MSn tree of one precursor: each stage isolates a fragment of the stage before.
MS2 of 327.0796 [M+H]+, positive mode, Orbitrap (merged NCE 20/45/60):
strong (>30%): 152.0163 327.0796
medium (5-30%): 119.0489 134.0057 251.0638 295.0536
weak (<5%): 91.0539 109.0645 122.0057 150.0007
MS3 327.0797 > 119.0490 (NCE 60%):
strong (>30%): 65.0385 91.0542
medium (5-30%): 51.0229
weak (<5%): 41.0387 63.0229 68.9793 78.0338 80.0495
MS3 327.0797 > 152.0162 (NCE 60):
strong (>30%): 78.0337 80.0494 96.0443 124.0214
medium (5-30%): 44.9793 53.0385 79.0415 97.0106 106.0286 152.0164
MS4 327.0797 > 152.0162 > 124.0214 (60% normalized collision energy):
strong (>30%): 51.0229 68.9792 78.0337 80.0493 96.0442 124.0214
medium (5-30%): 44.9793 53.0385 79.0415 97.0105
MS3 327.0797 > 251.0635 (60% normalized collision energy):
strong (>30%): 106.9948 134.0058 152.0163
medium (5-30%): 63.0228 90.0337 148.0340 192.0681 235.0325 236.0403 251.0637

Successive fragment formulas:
C17H15N2O3S+ -(C9H8N2O2S)-> C8H7O+
C17H15N2O3S+ -(C10H9NO2)-> C7H6NOS+ -(CO)-> C6H6NS+
C17H15N2O3S+ -(C2H4O3)-> C15H11N2S+
Question: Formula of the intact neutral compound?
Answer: C17H14N2O3S
Question: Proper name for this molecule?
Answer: METHYL 3-(3-METHYLBENZAMIDO)THIENO[2,3-B]PYRIDINE-2-CARBOXYLATE
Question: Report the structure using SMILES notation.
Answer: COC(=O)c1sc2ncccc2c1NC(=O)c1cccc(C)c1
